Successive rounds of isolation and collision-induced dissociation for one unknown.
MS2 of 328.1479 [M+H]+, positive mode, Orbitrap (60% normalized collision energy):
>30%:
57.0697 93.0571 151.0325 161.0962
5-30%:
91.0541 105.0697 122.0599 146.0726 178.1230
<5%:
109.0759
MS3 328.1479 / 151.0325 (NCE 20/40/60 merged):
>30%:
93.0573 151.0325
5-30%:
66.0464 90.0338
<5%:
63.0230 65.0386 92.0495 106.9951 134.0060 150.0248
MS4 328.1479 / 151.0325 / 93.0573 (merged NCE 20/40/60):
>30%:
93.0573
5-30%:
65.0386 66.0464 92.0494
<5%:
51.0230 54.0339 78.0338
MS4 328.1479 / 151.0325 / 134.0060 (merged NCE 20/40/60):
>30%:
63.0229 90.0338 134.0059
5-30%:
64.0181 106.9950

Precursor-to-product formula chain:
C18H22N3OS+, minus C11H15NO gives C7H7N2S+, minus CNS gives C6H7N+
C18H22N3OS+, minus C11H15NO gives C7H7N2S+, minus H3N gives C7H4NS+
Suggest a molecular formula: C18H21N3OS. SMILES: CC(C)(C)c1ccc(C(=O)NC(=S)Nc2ccc(N)cc2)cc1. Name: Tenovin-3.
